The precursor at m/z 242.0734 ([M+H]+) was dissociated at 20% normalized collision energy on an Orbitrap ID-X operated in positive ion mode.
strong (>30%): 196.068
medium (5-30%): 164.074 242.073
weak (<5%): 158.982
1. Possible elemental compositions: C10H9F2N3O2 (-0.7 ppm), C15H12ClN (+1.2 ppm), C11H13FNO2P (-2.8 ppm), C7H16ClN3O2S (+3.9 ppm), C13H8FN3O (+4.1 ppm); 8 CHNOPSFCl formulas within 5 ppm
2. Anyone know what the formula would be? C10H9F2N3O2
3. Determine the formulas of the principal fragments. 196.068 C9H8F2N3+
